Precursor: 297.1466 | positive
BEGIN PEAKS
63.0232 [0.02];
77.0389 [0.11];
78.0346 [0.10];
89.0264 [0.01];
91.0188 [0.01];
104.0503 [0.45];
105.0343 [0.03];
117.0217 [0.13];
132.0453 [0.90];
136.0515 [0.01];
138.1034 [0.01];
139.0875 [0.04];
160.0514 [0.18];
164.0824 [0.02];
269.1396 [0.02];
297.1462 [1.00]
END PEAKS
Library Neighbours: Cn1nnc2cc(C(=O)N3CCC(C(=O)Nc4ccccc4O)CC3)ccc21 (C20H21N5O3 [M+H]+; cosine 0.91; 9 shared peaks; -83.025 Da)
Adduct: [M+H]+
Formula: C15H16N6O
Precursor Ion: C15H17N6O+
Groups: amide, benzene ring, pyrazole
Smiles: Cn1nc(C2CC2)cc1NC(=O)c1ccc2c(c1)nnn2C
Instrument: Bruker timsTOF Pro 2
Collision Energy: 20/40/60 eV combined
Ccs: 178.2
